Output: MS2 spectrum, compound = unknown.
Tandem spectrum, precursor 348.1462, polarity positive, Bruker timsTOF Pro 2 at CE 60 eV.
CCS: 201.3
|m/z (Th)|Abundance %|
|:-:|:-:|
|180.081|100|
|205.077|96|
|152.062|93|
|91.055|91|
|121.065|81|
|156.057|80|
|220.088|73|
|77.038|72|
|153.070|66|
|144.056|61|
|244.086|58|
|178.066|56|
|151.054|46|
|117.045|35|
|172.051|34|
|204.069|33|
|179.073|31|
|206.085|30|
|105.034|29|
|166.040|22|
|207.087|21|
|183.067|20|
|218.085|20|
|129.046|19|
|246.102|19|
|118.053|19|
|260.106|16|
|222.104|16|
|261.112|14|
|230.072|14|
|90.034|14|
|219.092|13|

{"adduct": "[M+H]+", "formula": "C19H17N5O2", "smiles": "COC(C(=O)Nc1ccc(-n2cc(C#N)c(N)n2)cc1)c1ccccc1"}
